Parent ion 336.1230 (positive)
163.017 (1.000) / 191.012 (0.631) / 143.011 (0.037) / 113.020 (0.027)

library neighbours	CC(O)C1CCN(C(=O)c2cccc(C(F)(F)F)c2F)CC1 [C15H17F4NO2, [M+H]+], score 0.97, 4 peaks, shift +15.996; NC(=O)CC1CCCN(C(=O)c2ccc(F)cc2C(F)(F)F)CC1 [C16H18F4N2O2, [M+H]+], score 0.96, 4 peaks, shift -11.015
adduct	[M+H]+
neutral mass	335.1145
candidate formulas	C13H17N7O2S (-2.1 ppm), C15H17F4NO3 (+3.8 ppm), C18H14FN5O (-7.5 ppm); 68 CHNOPSFCl formulas within 10 ppm
formula	C15H17F4NO3
precursor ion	C15H18F4NO3+
smiles	COCC1(O)CCN(C(=O)c2cc(C(F)(F)F)ccc2F)CC1
instrument	Bruker timsTOF Pro 2
collision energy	60 eV
